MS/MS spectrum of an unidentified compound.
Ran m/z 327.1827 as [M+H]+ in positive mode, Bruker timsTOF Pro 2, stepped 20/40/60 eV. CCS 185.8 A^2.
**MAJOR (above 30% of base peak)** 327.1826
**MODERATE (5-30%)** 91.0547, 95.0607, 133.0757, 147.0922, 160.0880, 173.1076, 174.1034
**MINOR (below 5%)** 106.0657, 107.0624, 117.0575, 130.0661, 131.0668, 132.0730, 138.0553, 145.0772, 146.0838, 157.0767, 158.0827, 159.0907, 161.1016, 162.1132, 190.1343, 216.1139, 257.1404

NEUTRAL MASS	326.1743
PRECURSOR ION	C18H23N4O2+
FRAGMENTS	174.1034 C10H12N3+; 173.1076 C11H13N2+; 95.0607 C5H7N2+
FORMULA	C18H22N4O2
RDBE	10
SMILES	CCCc1cc(C(=O)N2C3C=C(c4ccnn4C)CC2CC3)no1
